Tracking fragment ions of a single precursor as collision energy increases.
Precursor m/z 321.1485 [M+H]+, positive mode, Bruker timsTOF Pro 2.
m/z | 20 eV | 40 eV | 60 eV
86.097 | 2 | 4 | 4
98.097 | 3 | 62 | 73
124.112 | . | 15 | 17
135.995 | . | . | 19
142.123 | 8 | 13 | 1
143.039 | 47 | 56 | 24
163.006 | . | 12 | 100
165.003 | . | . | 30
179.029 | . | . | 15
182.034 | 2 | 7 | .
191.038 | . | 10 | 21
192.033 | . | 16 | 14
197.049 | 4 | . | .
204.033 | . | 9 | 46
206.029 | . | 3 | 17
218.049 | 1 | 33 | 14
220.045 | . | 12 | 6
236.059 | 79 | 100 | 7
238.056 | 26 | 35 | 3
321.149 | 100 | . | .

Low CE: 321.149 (C16H22ClN4O+) most intense. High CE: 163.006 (C8H4ClN2+) most intense.
- Fragmentation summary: 236.059 C11H11ClN3O+; 218.049 C11H9ClN3+; 204.033 C10H7ClN3+; 192.033 C9H7ClN3+; 191.038 C10H8ClN2+; 163.006 C8H4ClN2+; 142.123 C8H16NO+; 124.112 C8H14N+
- Neutral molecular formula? C16H21ClN4O
- What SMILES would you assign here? OCC(CN1CCCCC1)Nc1cnc2cc(Cl)ccc2n1
